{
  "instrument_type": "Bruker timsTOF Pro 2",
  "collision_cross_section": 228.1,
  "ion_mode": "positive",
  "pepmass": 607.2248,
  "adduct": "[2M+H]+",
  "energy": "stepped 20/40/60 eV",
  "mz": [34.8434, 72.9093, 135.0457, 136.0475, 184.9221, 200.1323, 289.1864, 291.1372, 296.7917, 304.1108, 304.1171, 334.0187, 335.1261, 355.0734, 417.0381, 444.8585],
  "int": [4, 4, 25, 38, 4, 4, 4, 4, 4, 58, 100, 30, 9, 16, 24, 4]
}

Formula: C14H16F3NO3
Smiles: COc1ccc(C(=O)N2CCC(O)(C(F)(F)F)CC2)cc1
Name: 1-(4-methoxybenzoyl)-4-(trifluoromethyl)piperidin-4-ol
